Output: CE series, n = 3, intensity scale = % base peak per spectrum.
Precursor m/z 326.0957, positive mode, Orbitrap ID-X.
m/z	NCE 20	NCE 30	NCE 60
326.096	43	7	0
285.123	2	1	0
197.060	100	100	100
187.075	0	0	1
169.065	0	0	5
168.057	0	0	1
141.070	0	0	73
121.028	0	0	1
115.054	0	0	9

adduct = [M+H]+
fragments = 197.060 C13H9O2+; 141.070 C11H9+
formula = C17H15N3O2S
smiles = CCc1nnc(NC(=O)c2ccc(Oc3ccccc3)cc2)s1
name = N-(5-ethyl-1,3,4-thiadiazol-2-yl)-4-phenoxybenzamide
